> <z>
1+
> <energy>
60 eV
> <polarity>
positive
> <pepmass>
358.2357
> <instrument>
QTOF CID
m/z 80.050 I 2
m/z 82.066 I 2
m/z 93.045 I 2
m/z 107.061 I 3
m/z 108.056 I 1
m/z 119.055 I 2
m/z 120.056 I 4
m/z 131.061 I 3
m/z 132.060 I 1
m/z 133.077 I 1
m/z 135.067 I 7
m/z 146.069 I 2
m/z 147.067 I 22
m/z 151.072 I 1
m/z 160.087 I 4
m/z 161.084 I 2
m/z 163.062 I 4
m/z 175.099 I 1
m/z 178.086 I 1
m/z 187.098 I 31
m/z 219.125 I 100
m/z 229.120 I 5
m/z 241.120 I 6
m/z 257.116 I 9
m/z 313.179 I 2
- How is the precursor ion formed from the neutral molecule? [M+H]+
- Exact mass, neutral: 357.2277
- Precursor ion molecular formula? C18H28N7O+
- MS2 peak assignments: 257.116 C12H13N6O+; 219.125 C11H15N4O+; 187.098 C10H11N4+; 147.067 C7H7N4+; 135.067 C6H7N4+
- Deduce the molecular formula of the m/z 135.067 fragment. C6H7N4+
- Candidate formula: C18H27N7O
- Write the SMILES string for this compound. COC1CC(CN(C)C)N(c2cc(N3CCc4[nH]ncc4C3)ncn2)C1
